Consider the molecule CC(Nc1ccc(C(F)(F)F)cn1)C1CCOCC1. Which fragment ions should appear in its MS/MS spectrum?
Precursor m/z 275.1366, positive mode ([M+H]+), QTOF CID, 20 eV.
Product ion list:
dominant [> 30 %] at m/z 275.1370 [C13H18F3N2O+] 163.0480 [C6H6F3N2+].
intermediate [5–30 %] at m/z 113.0965 [C7H13O+] 95.0860 [C7H11+].
minor [≤ 5 %] at m/z 83.0862 [C6H11+] 71.0498 [C4H7O+] 69.0704 [C5H9+].
